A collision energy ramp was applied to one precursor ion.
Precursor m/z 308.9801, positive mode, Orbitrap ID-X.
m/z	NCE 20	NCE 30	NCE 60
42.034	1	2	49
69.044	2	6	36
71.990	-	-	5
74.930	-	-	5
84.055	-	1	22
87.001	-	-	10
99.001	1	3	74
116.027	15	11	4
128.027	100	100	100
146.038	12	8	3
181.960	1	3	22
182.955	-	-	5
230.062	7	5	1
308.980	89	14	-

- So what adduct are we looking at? [M+H]+
- Fragment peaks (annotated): 181.960 C7H5BrN+, 128.027 C4H6N3S+, 116.027 C3H6N3S+, 99.001 C3H3N2S+, 84.055 C3H6N3+, 42.034 C2H4N+
- Which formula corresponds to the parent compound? C11H9BrN4S
- Molecule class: Thioethers / Aryl thioethers
- Structure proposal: Cc1nnc2n1N=C(c1ccc(Br)cc1)CS2
